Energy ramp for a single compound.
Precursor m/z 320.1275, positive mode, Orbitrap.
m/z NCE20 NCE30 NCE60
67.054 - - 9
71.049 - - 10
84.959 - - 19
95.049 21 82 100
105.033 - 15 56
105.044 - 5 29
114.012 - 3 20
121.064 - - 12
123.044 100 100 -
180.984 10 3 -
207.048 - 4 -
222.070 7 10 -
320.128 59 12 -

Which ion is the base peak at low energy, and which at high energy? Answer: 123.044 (C7H7O2+) and 95.049 (C6H7O+), respectively.
Question: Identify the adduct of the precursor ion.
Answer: [M+H]+
Question: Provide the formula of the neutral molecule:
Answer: C20H17NO3
Question: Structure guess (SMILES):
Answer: COc1ccccc1Oc1ccc(NC(=O)c2ccccc2)cc1
